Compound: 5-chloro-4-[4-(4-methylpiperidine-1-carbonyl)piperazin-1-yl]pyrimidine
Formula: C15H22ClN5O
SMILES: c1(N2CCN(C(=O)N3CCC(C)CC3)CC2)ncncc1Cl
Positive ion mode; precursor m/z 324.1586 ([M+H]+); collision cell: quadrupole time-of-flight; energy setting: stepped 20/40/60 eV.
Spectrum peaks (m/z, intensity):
324.1591|99
225.0542|10
195.1494|18
183.0434|6
156.0324|7
129.0215|8
126.0916|100
84.0814|4
83.0860|10
Ion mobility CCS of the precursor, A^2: 175.6
